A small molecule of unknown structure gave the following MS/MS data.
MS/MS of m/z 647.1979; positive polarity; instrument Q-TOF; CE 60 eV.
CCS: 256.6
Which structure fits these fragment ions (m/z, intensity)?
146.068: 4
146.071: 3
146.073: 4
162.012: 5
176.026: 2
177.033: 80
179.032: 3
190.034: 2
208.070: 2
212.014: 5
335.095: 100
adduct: [2M+Na]+
neutral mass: 312.1045
precursor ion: C32H32N8NaO2S2+
formula: C16H16N4OS
rdbe: 11
groups: thioether, benzene ring
smiles: n1cc(-c2ccccc2)oc1CSc1nnc(C)n1C1CC1
